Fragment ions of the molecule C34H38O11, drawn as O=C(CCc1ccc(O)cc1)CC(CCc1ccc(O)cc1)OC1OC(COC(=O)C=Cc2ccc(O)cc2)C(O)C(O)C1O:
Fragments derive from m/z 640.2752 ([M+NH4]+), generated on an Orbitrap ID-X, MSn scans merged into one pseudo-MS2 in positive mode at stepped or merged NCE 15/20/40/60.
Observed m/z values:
- major [above 30% of base peak]: 91.054	147.044	309.098
- moderate [5-30%]: 65.039	107.049	119.049	165.055	315.160
- minor [below 5%]: 81.033	133.065	291.087	297.149
